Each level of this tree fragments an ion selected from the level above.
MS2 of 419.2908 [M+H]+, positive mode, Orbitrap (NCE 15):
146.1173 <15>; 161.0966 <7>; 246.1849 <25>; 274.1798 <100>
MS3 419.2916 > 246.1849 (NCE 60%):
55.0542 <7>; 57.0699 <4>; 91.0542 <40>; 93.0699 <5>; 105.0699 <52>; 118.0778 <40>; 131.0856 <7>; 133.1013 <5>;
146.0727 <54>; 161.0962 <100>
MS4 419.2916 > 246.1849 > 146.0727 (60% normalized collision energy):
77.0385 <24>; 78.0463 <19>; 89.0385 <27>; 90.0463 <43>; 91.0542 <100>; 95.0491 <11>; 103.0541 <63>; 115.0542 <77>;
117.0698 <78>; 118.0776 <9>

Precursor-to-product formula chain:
C24H39N2O4+ -(C8H15NO3)-> C16H24NO+ -(C6H14N)-> C10H10O+
1. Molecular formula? C24H38N2O4
2. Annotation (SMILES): COC(=O)C(CC(C)C)NC(=O)C(CC(C)C)NC(=O)c1ccc(C(C)(C)C)cc1
3. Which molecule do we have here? methyl N-((4-tert-butylphenyl)carbonyl)leucylleucinate
